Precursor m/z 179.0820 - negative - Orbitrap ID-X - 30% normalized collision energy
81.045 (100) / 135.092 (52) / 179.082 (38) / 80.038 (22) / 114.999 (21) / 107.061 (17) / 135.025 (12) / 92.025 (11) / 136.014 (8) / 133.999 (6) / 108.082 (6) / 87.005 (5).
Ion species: [M-H]-. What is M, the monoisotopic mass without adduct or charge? 180.0899. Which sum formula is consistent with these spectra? C9H12N2O2. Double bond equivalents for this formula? 5. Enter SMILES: O=C(O)CC1CCn2cncc2C1.
